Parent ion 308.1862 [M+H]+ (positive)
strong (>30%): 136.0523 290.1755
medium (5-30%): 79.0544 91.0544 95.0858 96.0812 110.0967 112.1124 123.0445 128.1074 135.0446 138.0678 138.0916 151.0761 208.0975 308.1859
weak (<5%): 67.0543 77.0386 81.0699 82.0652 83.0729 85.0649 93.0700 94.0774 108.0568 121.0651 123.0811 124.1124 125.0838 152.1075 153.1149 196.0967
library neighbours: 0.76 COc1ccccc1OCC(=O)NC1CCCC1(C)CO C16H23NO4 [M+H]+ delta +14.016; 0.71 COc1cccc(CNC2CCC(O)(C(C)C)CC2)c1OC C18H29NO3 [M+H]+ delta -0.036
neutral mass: 307.1784
candidate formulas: C17H25NO4 (+1.8 ppm), C18H26FNS (+6.3 ppm), C10H22FN7O3 (+6.9 ppm); 16 CHNOPSFCl formulas within 10 ppm
formula: C17H25NO4
fragments: 290.1755 C17H24NO3+; 151.0761 C9H11O2+; 138.0916 C8H12NO+; 136.0523 C8H8O2+; 135.0446 C8H7O2+; 112.1124 C7H14N+; 96.0812 C6H10N+; 95.0858 C7H11+
groups: amide, alcohol, methoxy, benzene ring
smiles: COc1cc(C)ccc1OCC(=O)N1CCCC(C)(O)CC1
instrument: Bruker timsTOF Pro 2
collision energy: stepped 20/40/60 eV
ccs: 173.4
